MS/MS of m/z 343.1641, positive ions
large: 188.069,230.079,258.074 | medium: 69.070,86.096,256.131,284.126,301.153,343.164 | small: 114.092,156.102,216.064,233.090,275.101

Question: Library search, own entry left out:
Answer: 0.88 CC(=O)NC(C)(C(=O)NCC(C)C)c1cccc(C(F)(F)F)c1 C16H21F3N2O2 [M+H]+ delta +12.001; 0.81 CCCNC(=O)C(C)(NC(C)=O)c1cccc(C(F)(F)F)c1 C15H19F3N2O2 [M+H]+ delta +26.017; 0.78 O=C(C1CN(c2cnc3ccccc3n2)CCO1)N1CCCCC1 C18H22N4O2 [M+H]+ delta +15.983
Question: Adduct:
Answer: [M+H]+
Question: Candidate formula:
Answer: C17H21F3N2O2
Question: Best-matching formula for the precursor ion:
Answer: C17H22F3N2O2+
Question: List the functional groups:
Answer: amide; benzene ring; trifluoromethyl
Question: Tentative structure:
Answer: CC(=O)NC(C)(C(=O)NC(C)C1CC1)c1cccc(C(F)(F)F)c1
Question: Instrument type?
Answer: Bruker timsTOF Pro 2
Question: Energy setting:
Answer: 20 eV
Question: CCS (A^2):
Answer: 176.0
